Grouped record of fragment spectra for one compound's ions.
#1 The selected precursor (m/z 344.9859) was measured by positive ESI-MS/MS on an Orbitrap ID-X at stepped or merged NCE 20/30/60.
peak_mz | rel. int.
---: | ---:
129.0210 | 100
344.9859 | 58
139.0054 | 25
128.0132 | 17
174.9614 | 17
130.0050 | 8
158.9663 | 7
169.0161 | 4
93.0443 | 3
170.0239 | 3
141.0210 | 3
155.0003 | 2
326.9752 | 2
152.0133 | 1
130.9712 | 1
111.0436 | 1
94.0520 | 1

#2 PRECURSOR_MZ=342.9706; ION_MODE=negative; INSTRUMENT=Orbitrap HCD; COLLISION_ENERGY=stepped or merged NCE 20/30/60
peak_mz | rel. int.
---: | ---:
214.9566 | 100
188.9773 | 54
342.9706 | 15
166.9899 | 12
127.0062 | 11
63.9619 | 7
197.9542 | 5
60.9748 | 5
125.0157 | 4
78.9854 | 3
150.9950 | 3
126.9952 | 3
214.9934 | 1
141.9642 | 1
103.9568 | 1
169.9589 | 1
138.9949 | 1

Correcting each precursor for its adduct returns 343.9786 from 344.9859 as [M+H]+, 343.9779 from 342.9706 as [M-H]-.
Q: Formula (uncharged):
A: C13H10Cl2N2O3S
Q: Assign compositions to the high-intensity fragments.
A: from the [M-H]- precursor, 214.9566 C8H4ClO3S-; 127.0062 C5H4ClN2-; 78.9854 CH3O2S-; 63.9619 O2S-; 60.9748 CHOS-
Q: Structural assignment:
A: O=C(CS(=O)(=O)c1ccc(Cl)cc1)Nc1ccc(Cl)cn1
